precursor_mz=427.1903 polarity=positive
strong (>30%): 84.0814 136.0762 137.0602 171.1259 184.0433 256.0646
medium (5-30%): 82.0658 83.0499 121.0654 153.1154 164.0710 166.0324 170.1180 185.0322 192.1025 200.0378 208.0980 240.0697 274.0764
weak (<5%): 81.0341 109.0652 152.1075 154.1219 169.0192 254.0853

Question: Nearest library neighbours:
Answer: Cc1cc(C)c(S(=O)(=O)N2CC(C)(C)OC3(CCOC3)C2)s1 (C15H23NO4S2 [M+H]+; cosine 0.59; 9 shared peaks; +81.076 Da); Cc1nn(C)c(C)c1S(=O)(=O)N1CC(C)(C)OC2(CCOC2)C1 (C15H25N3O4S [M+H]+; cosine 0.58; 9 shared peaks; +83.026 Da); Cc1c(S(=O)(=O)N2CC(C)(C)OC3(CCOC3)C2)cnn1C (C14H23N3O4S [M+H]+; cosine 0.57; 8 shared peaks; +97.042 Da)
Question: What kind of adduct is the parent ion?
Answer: [M+H]+
Question: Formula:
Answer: C20H30N2O6S
Question: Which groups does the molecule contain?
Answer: amide; methoxy; sulfonamide; benzene ring; morpholine
Question: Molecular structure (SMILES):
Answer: CCC(=O)NCc1cc(S(=O)(=O)N2CC(C)(C)OC3(CCOC3)C2)ccc1OC
Question: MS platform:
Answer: Bruker timsTOF Pro 2
Question: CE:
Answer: 40 eV
Question: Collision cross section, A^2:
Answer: 193.0
